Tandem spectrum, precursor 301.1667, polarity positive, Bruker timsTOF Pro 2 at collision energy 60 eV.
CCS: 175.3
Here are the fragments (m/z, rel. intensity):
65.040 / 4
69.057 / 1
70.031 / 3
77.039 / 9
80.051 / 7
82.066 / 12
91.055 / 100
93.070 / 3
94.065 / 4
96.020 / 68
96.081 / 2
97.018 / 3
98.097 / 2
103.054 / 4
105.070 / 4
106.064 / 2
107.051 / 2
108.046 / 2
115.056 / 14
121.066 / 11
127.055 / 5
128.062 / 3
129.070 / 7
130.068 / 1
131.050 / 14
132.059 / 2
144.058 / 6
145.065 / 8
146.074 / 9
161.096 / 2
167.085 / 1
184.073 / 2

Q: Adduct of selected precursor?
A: [M+H]+
Q: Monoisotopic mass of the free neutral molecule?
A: 300.1586
Q: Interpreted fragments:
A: 145.065 C10H9O+; 131.050 C9H7O+; 121.066 C8H9O+; 115.056 C9H7+; 96.020 C3H2N3O+; 91.055 C7H7+; 82.066 C5H8N+; 77.039 C6H5+
Q: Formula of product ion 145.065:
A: C10H9O+
Q: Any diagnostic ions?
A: 91.055 = benzyl/tropylium; 77.039 = phenyl
Q: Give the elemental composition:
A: C16H20N4O2
Q: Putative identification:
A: 4-[(2-methoxyphenyl)methyl]-1-(1H-1,2,3-triazole-4-carbonyl)piperidine
Q: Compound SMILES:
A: COc1ccccc1CC1CCN(C(=O)c2c[nH]nn2)CC1
